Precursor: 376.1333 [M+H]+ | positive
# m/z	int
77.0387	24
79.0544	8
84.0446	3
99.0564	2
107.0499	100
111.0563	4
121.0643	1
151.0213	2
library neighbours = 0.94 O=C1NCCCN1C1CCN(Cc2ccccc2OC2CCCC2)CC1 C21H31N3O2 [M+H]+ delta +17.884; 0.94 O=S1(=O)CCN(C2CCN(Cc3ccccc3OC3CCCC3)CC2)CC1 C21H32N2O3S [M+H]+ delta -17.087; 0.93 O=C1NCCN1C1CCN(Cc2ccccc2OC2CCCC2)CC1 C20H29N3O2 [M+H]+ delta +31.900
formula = C18H21N3O4S
diagnostic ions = 77.0387 = phenyl
smiles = Cc1cc(NC(=O)CSCC(=O)N(Cc2cccc(O)c2)C2CC2)no1
instrument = Bruker timsTOF Pro 2
collision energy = 60 eV
ccs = 180.3
